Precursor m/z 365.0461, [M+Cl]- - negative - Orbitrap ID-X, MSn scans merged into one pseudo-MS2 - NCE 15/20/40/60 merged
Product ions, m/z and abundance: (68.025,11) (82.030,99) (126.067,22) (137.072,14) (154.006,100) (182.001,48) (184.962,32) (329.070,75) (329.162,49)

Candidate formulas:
C12H20F2O4S2 (-1.2 ppm), C17H15ClN2O3 (-1.3 ppm), C10H14F4N4O2S (-2.0 ppm), C9H17Cl2FN6O2 (-2.1 ppm), C12H24Cl2N2S2 (+2.7 ppm); 41 CHNOPSFCl formulas within 5 ppm
What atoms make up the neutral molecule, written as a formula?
C17H15ClN2O3
Assign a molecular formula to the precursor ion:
C17H15Cl2N2O3-
Identify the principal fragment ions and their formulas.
329.070 C17H14ClN2O3-, 182.001 C8H5ClNO2-, 154.006 C7H5ClNO-, 82.030 C4H4NO-
Canonical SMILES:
CC(NC(=O)Cn1c(=O)oc2ccc(Cl)cc21)c1ccccc1
